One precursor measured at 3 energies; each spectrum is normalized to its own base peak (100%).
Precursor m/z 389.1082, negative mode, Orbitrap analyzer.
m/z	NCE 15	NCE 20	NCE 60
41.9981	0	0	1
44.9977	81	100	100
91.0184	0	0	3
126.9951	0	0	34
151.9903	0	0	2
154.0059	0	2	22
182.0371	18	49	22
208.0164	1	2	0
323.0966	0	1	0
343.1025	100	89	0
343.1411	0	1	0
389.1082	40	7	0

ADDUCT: [M+HCOO]-
FORMULA: C16H19ClF2N2O2
SMILES: O=C(NC1CCC(F)(F)CC1)NC1CCOc2c(Cl)cccc21
